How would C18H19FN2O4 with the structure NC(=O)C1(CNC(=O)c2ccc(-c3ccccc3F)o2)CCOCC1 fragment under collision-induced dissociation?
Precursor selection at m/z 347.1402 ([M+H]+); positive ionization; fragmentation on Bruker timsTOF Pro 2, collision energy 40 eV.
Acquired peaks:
Strong at m/z 189.035 [C11H6FO2+].
Medium at m/z 119.086	97.065 [C6H9O+]	91.055	133.046 [C9H6F+]	206.061 [C11H9FNO2+].
Weak at m/z 79.054 [C6H7+]	87.092 [C4H11N2+].
Ion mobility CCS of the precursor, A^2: 181.3
